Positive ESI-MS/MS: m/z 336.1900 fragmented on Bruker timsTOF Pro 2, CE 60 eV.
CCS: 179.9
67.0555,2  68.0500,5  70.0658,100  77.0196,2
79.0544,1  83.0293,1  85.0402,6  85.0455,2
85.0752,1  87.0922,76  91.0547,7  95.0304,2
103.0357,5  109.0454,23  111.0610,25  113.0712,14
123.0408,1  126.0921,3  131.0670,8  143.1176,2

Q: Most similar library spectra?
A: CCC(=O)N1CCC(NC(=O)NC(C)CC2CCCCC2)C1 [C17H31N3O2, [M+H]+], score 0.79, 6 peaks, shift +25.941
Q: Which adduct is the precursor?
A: [M+H]+
Q: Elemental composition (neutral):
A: C15H24F3N3O2
Q: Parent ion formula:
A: C15H25F3N3O2+
Q: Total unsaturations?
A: 4
Q: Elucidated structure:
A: CCC(=O)N1CCC(NC(=O)NC2CCCC(C(F)(F)F)C2)C1
